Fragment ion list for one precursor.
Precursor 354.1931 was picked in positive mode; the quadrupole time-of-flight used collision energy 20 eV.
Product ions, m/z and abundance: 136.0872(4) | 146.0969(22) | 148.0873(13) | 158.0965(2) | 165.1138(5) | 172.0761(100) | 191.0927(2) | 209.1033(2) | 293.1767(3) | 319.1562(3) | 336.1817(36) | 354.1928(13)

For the [M+H]+ case the neutral comes to 354.1931 - 1.0073 = 353.1858 Da.
Within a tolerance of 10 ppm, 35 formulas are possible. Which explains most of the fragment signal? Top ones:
C16H24FN5O3 -1.4 ppm, 80%
C10H25FN9O2P +1.5 ppm, 79%
C19H23N5O2 +1.8 ppm, 98%
Note: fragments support C19H23N5O2 best. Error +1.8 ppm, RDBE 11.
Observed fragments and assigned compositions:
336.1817 C19H22N5O+, loss of water (H2O)
172.0761 C11H10NO+, loss of C8H14N4O
165.1138 C8H13N4+, loss of C11H11NO2
148.0873 C8H10N3+, loss of C11H14N2O2
146.0969 C10H12N+, loss of C9H12N4O2
136.0872 C7H10N3+, loss of C12H14N2O2
Likely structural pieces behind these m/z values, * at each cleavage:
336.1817 *C1CC(c2nnc[nH]2)CC1CNC(=O)c1cc2ccccc2n1CC
172.0761 *C(=O)c1cc2ccccc2n1CC
165.1138 *NCC1CC(c2nnc[nH]2)CC1*
148.0873 *CC1CC(c2nnc[nH]2)CC1*
The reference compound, C1(c2nnc[nH]2)CC(O)C(CNC(=O)c2cc3ccccc3n2CC)C1, has the formula C19H23N5O2.
